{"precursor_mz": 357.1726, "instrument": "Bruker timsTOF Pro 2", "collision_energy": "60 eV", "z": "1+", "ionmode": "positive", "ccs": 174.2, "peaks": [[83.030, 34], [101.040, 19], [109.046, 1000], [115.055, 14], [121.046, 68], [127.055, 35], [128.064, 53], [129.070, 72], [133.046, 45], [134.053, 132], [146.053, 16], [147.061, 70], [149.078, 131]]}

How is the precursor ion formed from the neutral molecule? [M+H]+. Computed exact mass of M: 356.1649. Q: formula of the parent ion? C19H22FN4O2+. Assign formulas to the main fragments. 149.078 C10H10F+, 147.061 C10H8F+, 134.053 C9H7F+, 133.046 C9H6F+, 121.046 C8H6F+, 109.046 C7H6F+. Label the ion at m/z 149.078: C10H10F+. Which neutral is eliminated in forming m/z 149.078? C9H12N4O2. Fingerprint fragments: 109.046 = fluorobenzyl. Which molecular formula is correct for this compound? C19H21FN4O2. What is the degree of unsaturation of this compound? 11. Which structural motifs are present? amide; phenol; aniline nitrogen; benzene ring; pyrrolidine; pyrimidine; aryl fluoride. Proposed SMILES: C1CC1(Cc1ccccc1F)C(=O)N1CCC(c2cc(O)nc(N)n2)C1. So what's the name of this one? 2-amino-6-(1-{1-[(2-fluorophenyl)methyl]cyclopropanecarbonyl}pyrrolidin-3-yl)pyrimidin-4-ol.
